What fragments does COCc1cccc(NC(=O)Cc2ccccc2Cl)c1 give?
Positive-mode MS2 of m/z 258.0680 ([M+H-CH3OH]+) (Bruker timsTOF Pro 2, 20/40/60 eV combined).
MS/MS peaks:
77.039  152
106.066  207
125.016  278
152.062  235
165.071  406
176.062  128
177.069  181
178.076  335
179.082  286
180.084  391
192.081  182
193.089  258
194.097  984
204.081  264
207.068  122
222.092  1000
230.073  303
258.068  596
